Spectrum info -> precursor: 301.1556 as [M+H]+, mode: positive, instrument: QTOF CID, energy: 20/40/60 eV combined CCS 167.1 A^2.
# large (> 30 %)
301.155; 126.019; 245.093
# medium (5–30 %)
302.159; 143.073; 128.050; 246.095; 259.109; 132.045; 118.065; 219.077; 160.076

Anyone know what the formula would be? C17H20N2O3
SMILES: n1oc(C(=O)N2c3ccccc3C(C)(C)CC2C)cc1OC
Substance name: 1-(3-methoxy-1,2-oxazole-5-carbonyl)-2,4,4-trimethyl-1,2,3,4-tetrahydroquinoline
